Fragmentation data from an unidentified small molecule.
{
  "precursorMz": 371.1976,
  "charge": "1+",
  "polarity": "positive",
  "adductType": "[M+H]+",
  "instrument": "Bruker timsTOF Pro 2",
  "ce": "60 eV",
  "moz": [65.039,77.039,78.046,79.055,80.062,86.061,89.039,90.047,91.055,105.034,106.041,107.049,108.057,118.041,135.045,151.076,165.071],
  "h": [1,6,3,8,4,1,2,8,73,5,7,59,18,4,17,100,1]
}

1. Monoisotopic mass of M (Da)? 370.1893
2. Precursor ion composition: C21H27N2O4+
3. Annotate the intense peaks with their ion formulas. 151.076 C9H11O2+; 135.045 C8H7O2+; 108.057 C7H8O+; 107.049 C7H7O+; 91.055 C7H7+
4. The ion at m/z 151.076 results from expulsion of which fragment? C12H16N2O2
5. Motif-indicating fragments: 107.049 = hydroxybenzyl, 91.055 = benzyl/tropylium, 77.039 = phenyl
6. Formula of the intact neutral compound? C21H26N2O4
7. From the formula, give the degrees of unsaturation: 10
8. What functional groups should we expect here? amide; alcohol; methoxy; tertiary amine; benzene ring; pyrrolidine
9. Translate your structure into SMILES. O=C(NCc1ccc(OC)c(OC)c1)C1(O)CCN(Cc2ccccc2)C1
